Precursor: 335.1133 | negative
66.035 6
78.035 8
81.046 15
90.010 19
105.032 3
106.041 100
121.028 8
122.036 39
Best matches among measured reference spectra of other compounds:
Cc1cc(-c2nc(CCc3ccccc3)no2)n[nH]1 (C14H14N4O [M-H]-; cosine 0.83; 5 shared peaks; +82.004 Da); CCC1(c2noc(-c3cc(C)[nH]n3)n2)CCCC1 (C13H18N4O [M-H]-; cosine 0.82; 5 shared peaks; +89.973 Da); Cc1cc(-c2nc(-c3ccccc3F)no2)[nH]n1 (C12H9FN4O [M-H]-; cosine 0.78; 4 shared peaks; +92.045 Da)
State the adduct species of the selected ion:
[M-H]-
Neutral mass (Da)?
336.1198
Possible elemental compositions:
C16H15F3N4O (+2.3 ppm), C14H12N10O (+3.0 ppm), C14H25Cl2F3O (-8.6 ppm); 68 CHNOPSFCl formulas within 10 ppm
What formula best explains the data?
C16H15F3N4O
Substructure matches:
benzene ring; pyrazole; trifluoromethyl
Proposed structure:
Cc1cc(-c2nc(C(C)(C)c3cccc(C(F)(F)F)c3)no2)n[nH]1
Best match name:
5-(5-methyl-1H-pyrazol-3-yl)-3-{2-[3-(trifluoromethyl)phenyl]propan-2-yl}-1,2,4-oxadiazole
Instrument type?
Bruker timsTOF Pro 2
Collision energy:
60 eV
CCS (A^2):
184.6
